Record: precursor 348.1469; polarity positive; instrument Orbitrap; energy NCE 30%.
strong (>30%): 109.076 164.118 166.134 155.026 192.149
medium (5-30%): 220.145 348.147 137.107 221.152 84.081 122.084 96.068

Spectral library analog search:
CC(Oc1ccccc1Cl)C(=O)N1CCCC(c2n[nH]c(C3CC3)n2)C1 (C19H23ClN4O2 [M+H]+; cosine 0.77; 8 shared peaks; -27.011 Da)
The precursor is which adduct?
[M+H]+
Monoisotopic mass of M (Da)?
347.1401
Formulas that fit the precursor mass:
C18H22ClN3O2 (-1.2 ppm), C12H23F2NO8 (+1.3 ppm), C10H24Cl2FN7O (-2.1 ppm), C14H23FN3O4P (-4.0 ppm); 29 CHNOPSFCl formulas within 5 ppm
Which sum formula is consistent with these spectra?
C18H22ClN3O2
Fragmentation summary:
166.134 C9H16N3+, 164.118 C9H14N3+, 109.076 C6H9N2+
Functional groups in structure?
amide; benzene ring; piperidine; pyrazole; aryl chloride
Structure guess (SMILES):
CC(Oc1ccccc1Cl)C(=O)N1CCC(c2ccnn2C)CC1
